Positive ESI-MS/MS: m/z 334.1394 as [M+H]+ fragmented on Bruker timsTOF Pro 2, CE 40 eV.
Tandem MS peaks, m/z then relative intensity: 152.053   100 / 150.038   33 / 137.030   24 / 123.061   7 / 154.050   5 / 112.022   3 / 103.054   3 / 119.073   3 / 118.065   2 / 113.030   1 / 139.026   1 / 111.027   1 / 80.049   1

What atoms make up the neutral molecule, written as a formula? C17H20FN3OS
Putative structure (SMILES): Cc1csc(C(NC(=O)NC(C)c2ccc(F)cc2)C2CC2)n1
